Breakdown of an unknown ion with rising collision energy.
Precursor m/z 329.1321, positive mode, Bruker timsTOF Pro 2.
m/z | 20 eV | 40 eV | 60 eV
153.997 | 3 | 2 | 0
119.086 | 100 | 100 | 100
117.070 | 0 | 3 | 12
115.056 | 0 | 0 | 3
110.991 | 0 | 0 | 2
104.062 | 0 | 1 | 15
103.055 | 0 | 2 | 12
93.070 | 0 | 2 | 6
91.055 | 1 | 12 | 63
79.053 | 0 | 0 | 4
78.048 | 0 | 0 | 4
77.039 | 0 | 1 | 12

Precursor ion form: [M+H]+
MS2 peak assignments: 119.086 C9H11+, 117.070 C9H9+, 104.062 C8H8+, 103.055 C8H7+, 91.055 C7H7+, 77.039 C6H5+
Formula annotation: C18H20N2O2S
Compound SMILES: Cc1ccc(CN(C(=O)c2ccc(C(N)=O)s2)C2CC2)cc1C
